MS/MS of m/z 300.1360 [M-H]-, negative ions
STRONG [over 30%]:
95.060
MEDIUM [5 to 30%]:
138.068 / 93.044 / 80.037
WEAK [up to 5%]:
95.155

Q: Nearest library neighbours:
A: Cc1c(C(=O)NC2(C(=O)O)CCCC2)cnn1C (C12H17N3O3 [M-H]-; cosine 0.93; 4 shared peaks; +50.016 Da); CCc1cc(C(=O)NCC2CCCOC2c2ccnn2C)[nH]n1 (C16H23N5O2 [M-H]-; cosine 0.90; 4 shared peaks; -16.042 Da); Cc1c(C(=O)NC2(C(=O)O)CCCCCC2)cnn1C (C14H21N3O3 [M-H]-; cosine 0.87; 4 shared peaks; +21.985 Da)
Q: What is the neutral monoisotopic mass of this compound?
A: 301.1426
Q: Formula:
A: C16H19N3O3
Q: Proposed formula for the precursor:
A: C16H18N3O3-
Q: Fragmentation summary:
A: 138.068 C6H8N3O-; 95.060 C5H7N2-
Q: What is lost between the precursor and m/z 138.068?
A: C10H10O2
Q: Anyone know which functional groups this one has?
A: carboxylic acid; amide; benzene ring; pyrazole
Q: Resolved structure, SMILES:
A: C(NC(=O)c1cnn(C)c1C)C(C)(C(=O)O)c1ccccc1
Q: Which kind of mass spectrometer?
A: Bruker timsTOF Pro 2
Q: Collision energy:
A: 60 eV
Q: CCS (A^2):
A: 246.8
